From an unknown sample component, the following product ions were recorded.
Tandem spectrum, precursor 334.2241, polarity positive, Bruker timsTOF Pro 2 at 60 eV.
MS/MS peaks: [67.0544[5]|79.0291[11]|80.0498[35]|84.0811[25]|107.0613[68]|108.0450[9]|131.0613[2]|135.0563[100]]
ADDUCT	[M+H]+
FORMULA	C17H27N5O2
GROUPS	amide; urea; piperidine; pyrimidine
SMILES	CCc1ncncc1C(=O)NC1CCN(C(=O)NC(C)(C)C)CC1
